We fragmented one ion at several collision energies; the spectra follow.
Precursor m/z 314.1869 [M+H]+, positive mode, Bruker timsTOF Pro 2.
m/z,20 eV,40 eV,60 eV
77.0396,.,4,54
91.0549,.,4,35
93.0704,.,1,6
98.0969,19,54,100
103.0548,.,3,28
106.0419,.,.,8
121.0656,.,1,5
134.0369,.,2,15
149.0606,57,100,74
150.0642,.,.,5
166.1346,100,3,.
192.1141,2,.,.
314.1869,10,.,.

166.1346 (C9H16N3+) is most intense at low collision energy but is overtaken by 98.0969 (C6H12N+) at high collision energy.
Give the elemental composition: C18H23N3O2. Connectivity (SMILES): C(C)c1ccc(C(=O)N2CCC(Cn3cccn3)CC2)c(O)c1.
